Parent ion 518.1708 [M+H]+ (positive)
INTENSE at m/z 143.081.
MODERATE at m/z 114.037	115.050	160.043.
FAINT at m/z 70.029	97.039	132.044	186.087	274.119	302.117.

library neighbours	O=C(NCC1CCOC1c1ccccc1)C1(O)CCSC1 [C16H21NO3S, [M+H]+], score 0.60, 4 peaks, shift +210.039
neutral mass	517.1631
formula	C23H27N5O7S
class	Carboxylic acids and derivatives / Amino acids, peptides, and analogues
smiles	CCN1CCN(C(=O)NC(C(=O)NC2C(=O)N3C2SC(C)(C)C3C(=O)O)c2ccccc2)C(=O)C1=O
name	piperacillin
instrument	Orbitrap ID-X
collision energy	NCE 15/20/60 merged
